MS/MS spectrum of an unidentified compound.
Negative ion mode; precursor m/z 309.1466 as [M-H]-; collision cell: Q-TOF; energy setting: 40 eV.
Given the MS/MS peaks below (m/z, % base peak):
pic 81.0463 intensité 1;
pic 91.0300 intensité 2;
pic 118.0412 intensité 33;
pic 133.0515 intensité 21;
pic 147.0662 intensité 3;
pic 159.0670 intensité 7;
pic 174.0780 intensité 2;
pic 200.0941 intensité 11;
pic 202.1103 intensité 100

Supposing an [M-H]- ion, M works out to 309.1466 + 1.0073 = 310.1539 Da.
30 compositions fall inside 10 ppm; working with C16H18N6O (-1.1 ppm; RDBE 11).
Explained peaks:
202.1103 C10H12N5-, loss of C6H5NO
200.0941 C10H10N5-, loss of C6H7NO
159.0670 C8H7N4-, loss of C8H10N2O
133.0515 C6H5N4-, loss of C10H12N2O
118.0412 C6H4N3-, loss of C10H13N3O
Structural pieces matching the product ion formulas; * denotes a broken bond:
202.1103 *N1CCC(Nc2ccc3nccn3n2)C1
200.0941 *N1CCC(Nc2ccc3nccn3n2)C1
133.0515 *Nc1ccc2nccn2n1
118.0412 *c1ccc2nccn2n1
Which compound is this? N-{imidazo[1,2-b]pyridazin-6-yl}-1-(2-methyl-1H-pyrrole-3-carbonyl)pyrrolidin-3-amine, C16H18N6O, SMILES Cc1[nH]ccc1C(=O)N1CCC(Nc2ccc3nccn3n2)C1.
